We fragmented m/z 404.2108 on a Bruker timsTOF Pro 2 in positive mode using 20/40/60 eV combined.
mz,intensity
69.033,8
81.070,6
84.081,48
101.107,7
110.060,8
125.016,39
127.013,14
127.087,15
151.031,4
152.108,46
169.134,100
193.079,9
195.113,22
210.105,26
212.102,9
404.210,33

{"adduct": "[M+H]+", "formula": "C22H30ClN3O2", "fragments": "169.134 C9H17N2O+; 152.108 C9H14NO+; 84.081 C5H10N+", "smiles": "O=C(NCC1(c2cccc(Cl)c2)CCCC1)NC1CCN(C(=O)C2CC2)CC1"}
